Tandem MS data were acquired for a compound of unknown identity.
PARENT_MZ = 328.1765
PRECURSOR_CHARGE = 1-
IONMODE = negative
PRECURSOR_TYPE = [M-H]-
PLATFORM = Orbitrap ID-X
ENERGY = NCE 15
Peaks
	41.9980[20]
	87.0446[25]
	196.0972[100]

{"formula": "C16H27NO6", "name": "Gabapentin enacarbil", "smiles": "CC(OC(=O)NCC1(CC(=O)O)CCCCC1)OC(=O)C(C)C"}
